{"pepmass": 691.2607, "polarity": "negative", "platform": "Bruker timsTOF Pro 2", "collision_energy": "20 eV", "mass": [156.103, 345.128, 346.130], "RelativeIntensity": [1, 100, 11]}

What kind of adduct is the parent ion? [2M-H]-
Anyone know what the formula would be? C18H22N2O3S
Product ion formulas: 345.128 C18H21N2O3S-
Any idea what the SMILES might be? O=C(O)CCC1CCCCN1C(=O)CCc1nc2ccccc2s1
